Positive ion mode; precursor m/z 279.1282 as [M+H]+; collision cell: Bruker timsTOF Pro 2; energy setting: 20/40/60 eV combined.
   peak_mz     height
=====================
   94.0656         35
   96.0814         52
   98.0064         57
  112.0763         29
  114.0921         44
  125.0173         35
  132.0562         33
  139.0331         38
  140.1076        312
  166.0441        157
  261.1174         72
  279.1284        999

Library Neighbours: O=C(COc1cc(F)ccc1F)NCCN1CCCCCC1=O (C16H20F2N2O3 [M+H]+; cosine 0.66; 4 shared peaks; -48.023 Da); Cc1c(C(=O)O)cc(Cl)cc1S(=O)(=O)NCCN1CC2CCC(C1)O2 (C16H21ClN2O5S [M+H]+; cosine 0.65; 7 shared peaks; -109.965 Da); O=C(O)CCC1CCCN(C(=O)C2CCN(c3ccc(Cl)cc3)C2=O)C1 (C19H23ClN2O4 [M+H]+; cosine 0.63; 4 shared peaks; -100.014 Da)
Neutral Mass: 278.1201
Formula: C13H18N4OS
Fragments: 261.1174 C13H17N4S+, 166.0441 C7H8N3S+, 140.1076 C8H14NO+
Smiles: Cc1nsc(NCCN2CC3CCC(C2)O3)c1C#N
